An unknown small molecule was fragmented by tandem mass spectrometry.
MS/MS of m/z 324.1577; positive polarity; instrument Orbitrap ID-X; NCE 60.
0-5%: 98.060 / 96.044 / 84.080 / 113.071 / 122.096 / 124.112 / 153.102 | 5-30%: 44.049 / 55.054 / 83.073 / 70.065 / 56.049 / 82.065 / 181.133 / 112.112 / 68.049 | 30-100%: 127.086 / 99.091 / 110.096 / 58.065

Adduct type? [M+H]+
Which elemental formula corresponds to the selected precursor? C15H23ClN5O+
Annotate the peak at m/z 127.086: C6H11N2O+
Based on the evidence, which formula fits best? C15H22ClN5O
Functional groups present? lactam; tertiary amine; aniline nitrogen; piperidine; pyrimidine; aryl chloride
Translate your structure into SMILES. C1(N(C)c2ncc(Cl)cn2)CCN(C2CCN(C)C2=O)CC1
Annotated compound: 3-{4-[(5-chloropyrimidin-2-yl)(methyl)amino]piperidin-1-yl}-1-methylpyrrolidin-2-one
